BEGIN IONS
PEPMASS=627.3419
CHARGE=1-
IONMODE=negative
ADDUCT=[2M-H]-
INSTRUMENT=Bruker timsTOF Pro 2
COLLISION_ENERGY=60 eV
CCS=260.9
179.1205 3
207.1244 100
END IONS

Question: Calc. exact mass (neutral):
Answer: 314.1743
Question: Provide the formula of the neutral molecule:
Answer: C17H22N4O2
Question: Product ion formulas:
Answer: 207.1244 C10H15N4O-
Question: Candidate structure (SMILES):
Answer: O=C(Cn1ccnn1)N(Cc1ccc(O)cc1)C1CCCCC1
